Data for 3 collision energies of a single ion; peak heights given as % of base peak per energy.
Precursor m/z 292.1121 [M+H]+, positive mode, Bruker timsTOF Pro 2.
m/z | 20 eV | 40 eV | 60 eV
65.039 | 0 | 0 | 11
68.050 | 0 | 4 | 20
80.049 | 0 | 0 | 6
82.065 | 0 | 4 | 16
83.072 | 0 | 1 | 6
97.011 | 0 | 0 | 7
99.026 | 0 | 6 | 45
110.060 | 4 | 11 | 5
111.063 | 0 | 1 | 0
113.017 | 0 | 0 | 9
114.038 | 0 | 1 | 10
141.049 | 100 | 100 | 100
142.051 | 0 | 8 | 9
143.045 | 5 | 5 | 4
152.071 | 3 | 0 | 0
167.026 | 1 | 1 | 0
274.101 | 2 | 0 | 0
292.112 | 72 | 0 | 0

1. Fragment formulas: 141.049 C6H9N2S+, 110.060 C6H8NO+, 82.065 C5H8N+, 68.050 C4H6N+
2. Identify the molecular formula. C14H17N3O2S
3. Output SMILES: Cc1noc(C)c1CCC(=O)Nc1nc2c(s1)CCC2
